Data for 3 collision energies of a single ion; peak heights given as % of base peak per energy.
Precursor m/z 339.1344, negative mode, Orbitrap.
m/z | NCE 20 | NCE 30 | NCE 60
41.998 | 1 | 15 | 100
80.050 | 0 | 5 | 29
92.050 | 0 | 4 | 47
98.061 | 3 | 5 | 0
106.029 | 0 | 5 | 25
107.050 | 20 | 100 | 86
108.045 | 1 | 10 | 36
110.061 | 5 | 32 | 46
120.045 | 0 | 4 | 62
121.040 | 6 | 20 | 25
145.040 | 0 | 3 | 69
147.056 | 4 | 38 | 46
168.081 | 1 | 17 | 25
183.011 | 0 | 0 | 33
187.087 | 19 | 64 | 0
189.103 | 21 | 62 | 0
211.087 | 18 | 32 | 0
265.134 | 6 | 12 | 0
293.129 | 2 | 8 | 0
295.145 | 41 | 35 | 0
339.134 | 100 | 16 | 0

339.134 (C19H19N2O4-) is most intense at low collision energy but is overtaken by 41.998 (CNO-) at high collision energy.
Q: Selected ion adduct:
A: [M-H]-
Q: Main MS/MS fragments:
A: 295.145 C18H19N2O2-; 265.134 C17H17N2O-; 189.103 C11H13N2O-; 187.087 C11H11N2O-; 147.056 C8H7N2O-; 145.040 C8H5N2O-; 121.040 C6H5N2O-; 120.045 C7H6NO-
Q: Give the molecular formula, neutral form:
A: C19H20N2O4
Q: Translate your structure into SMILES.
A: C1CN(C(=O)c2cncc(C(=O)O)c2)CC1COCc1ccccc1
